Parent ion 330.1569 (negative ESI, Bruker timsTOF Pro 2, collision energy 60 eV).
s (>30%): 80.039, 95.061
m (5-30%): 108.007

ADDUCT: [M-H]-
NEUTRAL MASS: 331.1644
FORMULA: C16H21N5O3
FRAGMENTS: 95.061 C5H7N2-, 80.039 C4H4N2-
GROUPS: amide; piperidine; imidazole; pyrimidine
SMILES: C1CC(n2ccnc2CC)CN(C(=O)Cn2ccc(=O)[nH]c2=O)C1
